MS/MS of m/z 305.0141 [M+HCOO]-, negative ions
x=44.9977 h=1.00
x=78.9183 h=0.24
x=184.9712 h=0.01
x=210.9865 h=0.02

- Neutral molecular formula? C9H13BrN2O2
- Enter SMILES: Cc1nc(NC(CO)CO)ccc1Br
- MS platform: Orbitrap ID-X
- Which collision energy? NCE 60%
